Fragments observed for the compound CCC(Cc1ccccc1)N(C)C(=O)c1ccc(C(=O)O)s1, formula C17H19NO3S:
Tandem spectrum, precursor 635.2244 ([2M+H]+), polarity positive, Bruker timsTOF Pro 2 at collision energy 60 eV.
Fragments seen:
**small peaks [below 5%]** 156.975	168.008	187.018
**mid-size peaks [5-30%]** 133.100	154.978
**big peaks [above 30% of base peak]** 91.054	186.021
